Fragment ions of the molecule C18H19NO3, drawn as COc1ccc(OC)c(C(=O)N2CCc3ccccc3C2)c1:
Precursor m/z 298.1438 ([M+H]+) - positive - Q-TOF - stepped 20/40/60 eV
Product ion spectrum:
77.0396(7)
79.0186(3)
92.0267(4)
107.0135(6)
107.0500(5)
109.0656(2)
122.0370(11)
150.0319(7)
165.0559(100)
298.1442(13)
